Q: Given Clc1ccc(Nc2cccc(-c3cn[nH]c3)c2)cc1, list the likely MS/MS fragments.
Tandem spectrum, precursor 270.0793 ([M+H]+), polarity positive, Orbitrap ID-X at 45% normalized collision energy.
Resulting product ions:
strong (> 30 %):
126.0101 234.1032 235.1110
medium (5–30 %):
98.9992 115.0538 117.0569 131.0600 144.0679 158.0711 167.0730 206.0967 207.0922 208.1000 270.0802
